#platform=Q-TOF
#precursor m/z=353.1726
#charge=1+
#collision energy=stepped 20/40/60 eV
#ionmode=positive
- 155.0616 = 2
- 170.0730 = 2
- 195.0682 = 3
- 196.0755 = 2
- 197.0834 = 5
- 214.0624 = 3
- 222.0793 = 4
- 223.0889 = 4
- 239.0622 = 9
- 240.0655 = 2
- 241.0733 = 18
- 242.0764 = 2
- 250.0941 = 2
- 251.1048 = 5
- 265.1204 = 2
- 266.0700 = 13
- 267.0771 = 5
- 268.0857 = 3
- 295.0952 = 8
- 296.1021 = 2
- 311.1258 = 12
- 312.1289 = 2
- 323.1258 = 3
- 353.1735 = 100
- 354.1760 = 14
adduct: [M+H]+
candidate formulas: C18H20N6O2 (+1.6 ppm), C26H21F (+7.4 ppm), C15H24N6O2S (-8.0 ppm), C15H21F5N4 (-9.4 ppm); 59 CHNOPSFCl formulas within 10 ppm
formula: C18H20N6O2
precursor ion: C18H21N6O2+
neutral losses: C3H6 (propene) to 311.1258
rdbe: 12
smiles: n1cc(C=Cc2cc(C(=O)O)c3cnn(C(C)C)c3n2)cnc1N(C)C
name: 6-{2-[2-(dimethylamino)pyrimidin-5-yl]ethenyl}-1-(propan-2-yl)-1H-pyrazolo[3,4-b]pyridine-4-carboxylic acid
